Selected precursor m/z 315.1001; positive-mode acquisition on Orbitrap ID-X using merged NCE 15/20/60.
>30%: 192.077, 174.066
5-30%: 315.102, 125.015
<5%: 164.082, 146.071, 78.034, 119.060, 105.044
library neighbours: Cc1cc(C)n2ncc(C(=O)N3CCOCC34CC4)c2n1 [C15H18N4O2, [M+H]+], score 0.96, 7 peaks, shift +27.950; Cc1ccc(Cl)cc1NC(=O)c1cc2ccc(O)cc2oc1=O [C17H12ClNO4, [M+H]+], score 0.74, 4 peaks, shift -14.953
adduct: [M+H]+
formula: C16H15ClN4O
fragments: 174.066 C9H8N3O+, 146.071 C8H8N3+, 125.015 C7H6Cl+
diagnostic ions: 125.015 = chlorobenzyl
groups: amide, benzene ring, pyrazole, pyrimidine, aryl chloride
smiles: Cc1cc(C)n2ncc(C(=O)NCc3ccc(Cl)cc3)c2n1
